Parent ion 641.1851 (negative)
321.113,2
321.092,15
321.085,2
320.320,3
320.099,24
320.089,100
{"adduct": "[2M-H]-", "neutral_mass": "321.0970", "formula": "C15H19N3OS2", "precursor_ion": "C30H37N6O2S4-", "instrument": "Bruker timsTOF Pro 2", "collision_energy": "20 eV", "ccs": "244.4"}
